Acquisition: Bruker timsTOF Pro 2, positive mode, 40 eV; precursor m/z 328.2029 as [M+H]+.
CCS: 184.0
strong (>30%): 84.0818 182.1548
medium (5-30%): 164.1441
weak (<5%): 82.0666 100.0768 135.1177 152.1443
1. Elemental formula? C19H25N3O2
2. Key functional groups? alcohol; tertiary amine; benzene ring; pyrrolidine
3. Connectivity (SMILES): OC1CCCCC1C1CCCN1Cc1nnc(-c2ccccc2)o1
